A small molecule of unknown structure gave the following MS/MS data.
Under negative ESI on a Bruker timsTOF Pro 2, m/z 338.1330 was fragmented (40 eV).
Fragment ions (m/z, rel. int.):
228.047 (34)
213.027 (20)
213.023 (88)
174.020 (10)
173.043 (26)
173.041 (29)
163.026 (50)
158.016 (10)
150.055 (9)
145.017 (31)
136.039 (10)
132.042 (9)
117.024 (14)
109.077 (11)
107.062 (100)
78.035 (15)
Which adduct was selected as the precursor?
[M-H]-
Main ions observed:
173.043 C8H7F2O2-, 163.026 C9H3F2N-, 109.077 C6H9N2-, 107.062 C6H7N2-, 78.035 C5H4N-
State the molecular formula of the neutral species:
C16H19F2N3O3
How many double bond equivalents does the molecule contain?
8
Suggested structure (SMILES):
COc1cc(CNC(=O)N2CCC(C#N)CC2)ccc1OC(F)F
